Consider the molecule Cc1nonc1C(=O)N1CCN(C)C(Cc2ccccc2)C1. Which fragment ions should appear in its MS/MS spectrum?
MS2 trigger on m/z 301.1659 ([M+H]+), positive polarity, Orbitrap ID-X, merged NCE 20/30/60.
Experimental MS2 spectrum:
244.1445|100.0 C14H18N3O+;301.1660|86.5 C16H21N4O2+;117.0698|30.8 C9H9+;152.0818|28.8 C7H10N3O+;91.0540|24.0 C7H7+;58.0650|21.4 C3H8N+;111.0552|19.1 C5H7N2O+;260.1394|14.8 C14H18N3O2+;115.0541|9.1 C9H7+;168.0769|8.2 C7H10N3O2+;97.0758|8.2 C5H9N2+;209.1034|5.5 C9H13N4O2+;127.0501|5.4;98.0837|5.2 C5H10N2+;67.0288|5.0 C3H3N2+;113.0708|5.0 C5H9N2O+;42.0337|2.8 C2H4N+;213.1028|2.3
